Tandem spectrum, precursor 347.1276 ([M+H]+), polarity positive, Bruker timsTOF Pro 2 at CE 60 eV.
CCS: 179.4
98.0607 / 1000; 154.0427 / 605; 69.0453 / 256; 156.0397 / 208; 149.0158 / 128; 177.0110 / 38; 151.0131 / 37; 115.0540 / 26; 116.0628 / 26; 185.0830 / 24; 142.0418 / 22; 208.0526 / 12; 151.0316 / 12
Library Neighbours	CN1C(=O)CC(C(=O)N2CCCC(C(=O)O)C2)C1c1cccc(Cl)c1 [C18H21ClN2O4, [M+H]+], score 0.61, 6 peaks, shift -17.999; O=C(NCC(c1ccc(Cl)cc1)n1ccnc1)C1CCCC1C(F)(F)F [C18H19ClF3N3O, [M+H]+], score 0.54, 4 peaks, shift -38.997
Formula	C17H19ClN4O2
Rdbe	10
Groups	amide, lactam, benzene ring, imidazole, aryl chloride
Smiles	CN1C(=O)CC(C(=O)NCCn2ccnc2)C1c1cccc(Cl)c1
Name	2-(3-chlorophenyl)-N-[2-(1H-imidazol-1-yl)ethyl]-1-methyl-5-oxopyrrolidine-3-carboxamide
